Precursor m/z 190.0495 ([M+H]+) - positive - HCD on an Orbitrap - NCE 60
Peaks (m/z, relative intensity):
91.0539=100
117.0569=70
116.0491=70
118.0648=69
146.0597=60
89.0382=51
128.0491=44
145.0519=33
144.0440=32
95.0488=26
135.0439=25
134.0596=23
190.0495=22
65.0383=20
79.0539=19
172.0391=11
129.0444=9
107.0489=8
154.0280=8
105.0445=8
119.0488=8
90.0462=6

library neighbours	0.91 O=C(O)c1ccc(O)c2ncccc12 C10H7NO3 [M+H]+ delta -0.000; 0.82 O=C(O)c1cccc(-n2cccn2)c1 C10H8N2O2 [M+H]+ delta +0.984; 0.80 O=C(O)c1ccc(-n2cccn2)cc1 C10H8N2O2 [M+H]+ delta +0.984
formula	C10H7NO3
fragments	146.0597 C9H8NO+, 118.0648 C8H8N+, 117.0569 C8H7N+, 116.0491 C8H6N+, 89.0382 C7H5+
groups	carboxylic acid; benzene ring
name	3-(1,3-oxazol-5-yl)benzoic Acid
smiles	c1(-c2cccc(C(=O)O)c2)cnco1
